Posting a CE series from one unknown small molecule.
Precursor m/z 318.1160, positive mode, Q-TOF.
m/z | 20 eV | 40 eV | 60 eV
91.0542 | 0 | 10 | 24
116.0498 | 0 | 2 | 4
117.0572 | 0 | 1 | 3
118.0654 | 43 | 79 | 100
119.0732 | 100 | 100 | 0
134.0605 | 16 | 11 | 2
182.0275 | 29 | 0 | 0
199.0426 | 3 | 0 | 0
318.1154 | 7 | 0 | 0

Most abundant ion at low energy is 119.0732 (C8H9N+); at high energy it is 118.0654 (C8H8N+).
{"adduct": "[M+H]+", "formula": "C17H19NO3S", "smiles": "COc1cc(C)c(C)cc1S(=O)(=O)N1CCc2ccccc21"}
